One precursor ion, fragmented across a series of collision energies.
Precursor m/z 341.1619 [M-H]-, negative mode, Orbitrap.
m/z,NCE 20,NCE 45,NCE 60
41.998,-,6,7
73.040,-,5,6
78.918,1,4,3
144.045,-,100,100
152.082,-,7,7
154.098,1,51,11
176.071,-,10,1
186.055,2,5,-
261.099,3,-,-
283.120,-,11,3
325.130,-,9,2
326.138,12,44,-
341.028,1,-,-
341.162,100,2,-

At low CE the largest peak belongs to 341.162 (C18H21N4O3-); by high CE, 144.045 (C9H6NO-) is largest.
Major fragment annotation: 326.138 C17H18N4O3-, 283.120 C15H15N4O2-, 176.071 C10H10NO2-, 154.098 C7H12N3O-, 144.045 C9H6NO-. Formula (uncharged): C18H22N4O3. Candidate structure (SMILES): COc1ccc2[nH]cc(CC(=O)N3CCC4C(C3)NC(=O)N4C)c2c1.
